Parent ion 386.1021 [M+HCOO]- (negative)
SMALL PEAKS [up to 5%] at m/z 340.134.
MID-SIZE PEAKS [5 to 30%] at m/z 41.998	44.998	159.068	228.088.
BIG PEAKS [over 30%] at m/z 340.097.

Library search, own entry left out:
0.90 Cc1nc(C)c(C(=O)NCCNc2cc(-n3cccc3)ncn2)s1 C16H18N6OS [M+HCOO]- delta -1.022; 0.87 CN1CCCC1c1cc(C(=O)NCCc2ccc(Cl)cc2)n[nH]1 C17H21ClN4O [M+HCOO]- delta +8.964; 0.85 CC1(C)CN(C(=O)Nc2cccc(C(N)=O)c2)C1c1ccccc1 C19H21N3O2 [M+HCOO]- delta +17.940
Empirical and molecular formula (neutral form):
C17H16ClN5O
functional_groups:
amide, benzene ring, pyrimidine, aryl chloride
Structure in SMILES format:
c1c(NCCNC(=O)c2ccccc2Cl)ncnc1-n1cccc1
Instrument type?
Orbitrap ID-X
Collision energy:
NCE 15/20/60 merged
